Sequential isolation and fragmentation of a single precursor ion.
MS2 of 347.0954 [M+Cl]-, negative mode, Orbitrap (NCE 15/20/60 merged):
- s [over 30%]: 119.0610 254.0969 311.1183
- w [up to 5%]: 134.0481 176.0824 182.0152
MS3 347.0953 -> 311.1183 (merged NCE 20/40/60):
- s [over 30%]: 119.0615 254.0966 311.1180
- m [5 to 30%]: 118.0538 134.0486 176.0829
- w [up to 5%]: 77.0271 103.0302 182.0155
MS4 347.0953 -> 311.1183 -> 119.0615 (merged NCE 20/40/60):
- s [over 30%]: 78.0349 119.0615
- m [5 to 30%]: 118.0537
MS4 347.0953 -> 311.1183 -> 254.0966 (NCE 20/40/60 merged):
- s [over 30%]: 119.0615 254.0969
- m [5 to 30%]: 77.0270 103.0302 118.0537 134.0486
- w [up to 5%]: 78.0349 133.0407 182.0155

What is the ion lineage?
C13H20ClN4O3S- -(ClH)-> C13H19N4O3S-
Molecular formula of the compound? C13H20N4O3S
Putative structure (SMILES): c1(-c2nnc(C)o2)c(C)[nH]c(C)c1S(=O)(=O)NC(C)CC
Name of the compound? N-(BUTAN-2-YL)-2,5-DIMETHYL-4-(5-METHYL-1,3,4-OXADIAZOL-2-YL)-1H-PYRROLE-3-SULFONAMIDE
